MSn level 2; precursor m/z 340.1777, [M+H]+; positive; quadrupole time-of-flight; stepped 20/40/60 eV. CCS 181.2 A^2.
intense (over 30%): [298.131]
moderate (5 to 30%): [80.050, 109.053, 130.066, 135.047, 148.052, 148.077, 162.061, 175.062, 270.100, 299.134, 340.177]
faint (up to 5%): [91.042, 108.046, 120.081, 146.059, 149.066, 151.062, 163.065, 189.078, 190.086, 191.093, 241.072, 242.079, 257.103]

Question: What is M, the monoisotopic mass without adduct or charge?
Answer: 339.1695
Question: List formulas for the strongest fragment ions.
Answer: 298.131 C15H16N5O2+, 270.100 C13H12N5O2+, 175.062 C8H7N4O+, 148.077 C9H10NO+, 80.050 C5H6N+
Question: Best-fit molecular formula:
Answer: C18H21N5O2
Question: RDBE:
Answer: 11
Question: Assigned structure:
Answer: Cc1noc2ncnc(N(Cc3ccnc(OC(C)C)c3)C3CC3)c12
